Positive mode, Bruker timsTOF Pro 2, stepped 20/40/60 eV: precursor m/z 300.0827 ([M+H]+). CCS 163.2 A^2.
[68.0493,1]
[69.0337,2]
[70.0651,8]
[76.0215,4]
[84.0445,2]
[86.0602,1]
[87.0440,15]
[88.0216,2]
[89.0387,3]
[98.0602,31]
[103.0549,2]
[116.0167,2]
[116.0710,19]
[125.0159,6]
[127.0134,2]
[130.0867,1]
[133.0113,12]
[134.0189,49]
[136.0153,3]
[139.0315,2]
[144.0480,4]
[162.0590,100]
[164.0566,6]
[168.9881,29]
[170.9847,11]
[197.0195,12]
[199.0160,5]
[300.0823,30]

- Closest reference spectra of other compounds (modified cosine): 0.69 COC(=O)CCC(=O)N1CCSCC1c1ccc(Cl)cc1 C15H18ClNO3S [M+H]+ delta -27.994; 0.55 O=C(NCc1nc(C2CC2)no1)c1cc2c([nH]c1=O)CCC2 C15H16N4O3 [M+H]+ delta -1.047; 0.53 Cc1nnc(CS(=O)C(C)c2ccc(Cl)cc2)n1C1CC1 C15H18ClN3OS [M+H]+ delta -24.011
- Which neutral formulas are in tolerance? C8H13F3N5O2P (-1.6 ppm), C14H18ClNO2S (+2.5 ppm), C12H11F6NO (+3.1 ppm); 50 CHNOPSFCl formulas within 10 ppm
- Molecular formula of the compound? C14H18ClNO2S
- Top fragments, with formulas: 162.0590 C6H12NO2S+, 134.0189 C8H6S+, 98.0602 C5H8NO+
- Proposed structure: O=C(O)CCCN1CCSCC1c1ccc(Cl)cc1
- Exam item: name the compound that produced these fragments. 4-[3-(4-chlorophenyl)thiomorpholin-4-yl]butanoic acid
